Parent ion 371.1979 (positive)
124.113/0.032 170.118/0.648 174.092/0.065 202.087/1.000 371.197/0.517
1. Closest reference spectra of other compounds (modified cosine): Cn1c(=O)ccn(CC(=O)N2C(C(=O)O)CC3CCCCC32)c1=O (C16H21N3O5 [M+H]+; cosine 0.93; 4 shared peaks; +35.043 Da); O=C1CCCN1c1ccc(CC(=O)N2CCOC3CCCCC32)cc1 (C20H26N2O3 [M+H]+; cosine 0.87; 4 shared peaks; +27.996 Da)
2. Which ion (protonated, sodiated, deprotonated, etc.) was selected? [M+H]+
3. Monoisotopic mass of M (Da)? 370.1893
4. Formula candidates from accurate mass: C19H31FN2S2 (-1.7 ppm), C21H26N2O4 (+3.7 ppm), C16H24F2N6O2 (-6.1 ppm), C14H23FN8O3 (+7.9 ppm); 61 CHNOPSFCl formulas within 10 ppm
5. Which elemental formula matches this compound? C21H26N2O4
6. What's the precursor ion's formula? C21H27N2O4+
7. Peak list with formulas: 202.087 C12H12NO2+; 174.092 C11H12NO+; 170.118 C9H16NO2+; 124.113 C8H14N+
8. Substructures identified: carboxylic acid; amide; lactam; benzene ring; pyrrolidine
9. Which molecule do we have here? 1-[3-(2-oxo-1,2,3,4-tetrahydroquinolin-3-yl)propanoyl]-octahydro-1H-indole-2-carboxylic acid
10. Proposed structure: O=C1Nc2ccccc2CC1CCC(=O)N1C(C(=O)O)CC2CCCCC21
11. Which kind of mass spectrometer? Bruker timsTOF Pro 2
12. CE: 20 eV
13. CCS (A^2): 190.1
